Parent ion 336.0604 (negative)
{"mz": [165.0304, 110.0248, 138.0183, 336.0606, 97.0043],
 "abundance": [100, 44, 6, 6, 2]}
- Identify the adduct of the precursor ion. [M-H]-
- Neutral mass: 337.0674
- Possible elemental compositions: C15H10F3N3O3 (+0.7 ppm), C10H11ClF3N7O (+3.3 ppm), C10H19ClF2NO5P (+5.7 ppm), C12H14F3N3O3S (-9.3 ppm), C10H17Cl2N7S (+10.0 ppm); 97 CHNOPSFCl formulas within 10 ppm
- Give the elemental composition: C15H10F3N3O3
- Does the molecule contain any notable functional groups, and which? amide; benzene ring; furan; trifluoromethyl
- Molecular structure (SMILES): O=C(NCc1nc(-c2cccc(C(F)(F)F)c2)no1)c1ccco1
- Instrument: Bruker timsTOF Pro 2
- Energy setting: 20 eV
- CCS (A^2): 180.7
